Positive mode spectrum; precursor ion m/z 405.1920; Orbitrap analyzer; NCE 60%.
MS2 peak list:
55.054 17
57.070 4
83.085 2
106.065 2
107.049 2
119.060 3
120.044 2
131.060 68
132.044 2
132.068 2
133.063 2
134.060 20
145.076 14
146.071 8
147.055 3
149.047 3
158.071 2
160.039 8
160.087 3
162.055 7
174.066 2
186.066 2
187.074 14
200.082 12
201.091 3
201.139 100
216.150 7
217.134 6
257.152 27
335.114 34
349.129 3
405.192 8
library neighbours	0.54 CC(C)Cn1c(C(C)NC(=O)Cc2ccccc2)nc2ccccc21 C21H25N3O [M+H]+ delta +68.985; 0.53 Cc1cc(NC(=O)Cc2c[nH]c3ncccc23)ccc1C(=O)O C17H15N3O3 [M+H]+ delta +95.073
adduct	[M+H]+
formula	C23H24N4O3
fragments	335.114 C18H15N4O3+, 200.082 C11H10N3O+, 187.074 C10H9N3O+, 160.039 C9H6NO2+, 146.071 C8H8N3+, 134.060 C8H8NO+, 131.060 C8H7N2+, 55.054 C4H7+
groups	lactam; aniline nitrogen; benzene ring; piperidine
smiles	CC1CCN(c2ccc(-c3noc(CN4C(=O)COc5ccccc54)n3)cc2)CC1
name	4-({3-[4-(4-METHYLPIPERIDIN-1-YL)PHENYL]-1,2,4-OXADIAZOL-5-YL}METHYL)-3,4-DIHYDRO-2H-1,4-BENZOXAZIN-3-ONE
